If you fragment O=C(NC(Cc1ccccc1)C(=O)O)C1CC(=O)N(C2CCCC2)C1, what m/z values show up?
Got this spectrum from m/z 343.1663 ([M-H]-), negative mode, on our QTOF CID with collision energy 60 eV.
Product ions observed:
> 30 %: [91.0545, 98.0237, 103.0549, 147.0451]
5–30 %: [70.0299, 82.0286, 110.0241, 116.0512, 118.0651, 150.0921, 152.1083, 164.0706]
Ion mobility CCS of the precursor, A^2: 190.2
